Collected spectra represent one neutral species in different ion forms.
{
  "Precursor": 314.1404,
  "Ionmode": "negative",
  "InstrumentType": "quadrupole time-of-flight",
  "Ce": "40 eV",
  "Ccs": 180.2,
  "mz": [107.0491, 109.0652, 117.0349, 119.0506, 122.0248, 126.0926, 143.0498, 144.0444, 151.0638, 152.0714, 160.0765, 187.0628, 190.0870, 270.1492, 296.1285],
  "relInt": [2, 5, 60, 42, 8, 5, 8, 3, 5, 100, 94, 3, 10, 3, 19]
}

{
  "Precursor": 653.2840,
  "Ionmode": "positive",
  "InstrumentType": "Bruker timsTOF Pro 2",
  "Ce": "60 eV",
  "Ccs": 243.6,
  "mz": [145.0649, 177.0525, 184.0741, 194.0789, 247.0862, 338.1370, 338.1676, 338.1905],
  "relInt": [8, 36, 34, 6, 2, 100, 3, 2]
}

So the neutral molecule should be 315.1477 from 314.1404 as [M-H]-; 315.1474 from 653.2840 as [2M+Na]+.
formula	C18H21NO4
fragments	from the [M-H]- precursor, 296.1285 C18H18NO3-, 160.0765 C10H10NO-, 152.0714 C8H10NO2-, 119.0506 C8H7O-, 117.0349 C8H5O-
name	1-({[1-(1-benzofuran-2-yl)ethyl]carbamoyl}methyl)cyclopentane-1-carboxylic acid
smiles	CC(NC(=O)CC1(C(=O)O)CCCC1)c1cc2ccccc2o1
